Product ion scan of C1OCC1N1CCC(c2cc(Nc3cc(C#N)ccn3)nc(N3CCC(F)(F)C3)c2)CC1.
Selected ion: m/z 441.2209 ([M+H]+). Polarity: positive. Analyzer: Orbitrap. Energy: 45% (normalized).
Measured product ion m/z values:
#Peak m/z	norm. int.	annotation
411.2105	100.0	C22H25F2N6+
441.2210	64.7	C23H27F2N6O+
293.1400	57.7
366.1523	41.4	C20H18F2N5+
397.1950	39.8	C21H23F2N6+
354.1523	32.4	C19H18F2N5+
263.1290	31.1	C16H15N4+
56.0493	29.3	C3H6N+
58.0649	22.4	C3H8N+
368.1682	14.9	C20H20F2N5+
70.0648	10.9	C4H8N+
346.1459	10.3	C20H17FN5+
340.1371	8.6	C18H16F2N5+
380.1700	7.5
249.1179	7.2
292.1621	6.9	C16H20F2N3+
342.1528	6.9	C18H18F2N5+
334.1461	6.2	C19H17FN5+
44.0493	6.2	C2H6N+
247.1029	5.9	C14H13F2N2+
